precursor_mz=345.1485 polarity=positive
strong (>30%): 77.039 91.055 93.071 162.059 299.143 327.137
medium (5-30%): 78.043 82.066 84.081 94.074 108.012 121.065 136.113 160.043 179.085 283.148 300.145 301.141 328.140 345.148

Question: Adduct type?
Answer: [M+H]+
Question: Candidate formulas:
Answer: C15H24N2O5S (+1.8 ppm), C18H29ClS2 (+3.8 ppm), C19H24N2S2 (+9.1 ppm), C18H26F2S2 (-9.2 ppm); 69 CHNOPSFCl formulas within 10 ppm
Question: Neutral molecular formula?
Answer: C15H24N2O5S
Question: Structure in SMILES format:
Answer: CS(=O)(=O)N1CCC(CNC(=O)C2(C(=O)O)CC3(CCC3)C2)C1
Question: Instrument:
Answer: Bruker timsTOF Pro 2
Question: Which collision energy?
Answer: stepped 20/40/60 eV
Question: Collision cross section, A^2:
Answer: 174.5
